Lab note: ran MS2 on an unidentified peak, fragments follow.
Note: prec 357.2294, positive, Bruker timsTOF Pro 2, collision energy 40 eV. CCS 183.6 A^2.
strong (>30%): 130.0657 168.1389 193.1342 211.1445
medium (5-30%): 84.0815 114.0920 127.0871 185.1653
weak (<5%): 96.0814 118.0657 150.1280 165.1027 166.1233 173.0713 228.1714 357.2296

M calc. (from [M+H]+): 357.2294 - 1.0073 = 356.2221 Da
The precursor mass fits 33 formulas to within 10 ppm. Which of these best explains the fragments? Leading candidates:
C17H29FN4O3 -0.7 ppm, 66%
C18H33N2O3P -2.1 ppm, 65%
C20H28N4O2 +2.5 ppm, 100%
C13H25FN10O +6.8 ppm, 76%
C17H32N4O2S -6.9 ppm, 66%
Fragment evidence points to C20H28N4O2; deviation +2.5 ppm, 9 rings plus double bonds.
Formulas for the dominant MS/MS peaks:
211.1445 C11H19N2O2+, loss of C9H10N2
193.1342 C11H17N2O+, loss of C9H12N2O
168.1389 C10H18NO+, loss of C10H11N3O
130.0657 C9H8N+, loss of C11H21N3O2
127.0871 C6H11N2O+, loss of C14H18N2O
114.0920 C6H12NO+, loss of C14H17N3O
84.0815 C5H10N+, loss of C15H19N3O2; tetrahydropyridinium (piperidine type)
Substructure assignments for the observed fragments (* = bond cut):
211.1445 *C(=O)NC1CCN(C2CCCC2O)CC1
193.1342 *C(=O)NC1CCN(C2CCCC2*)CC1
168.1389 *C1CCN(C2CCCC2O)CC1
130.0657 *Cc1cc2ccccc2[nH]1
With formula C20H28N4O2, the structure that explains the spectrum is O=C(NCc1cc2ccccc2[nH]1)NC1CCN(C2CCCC2O)CC1.
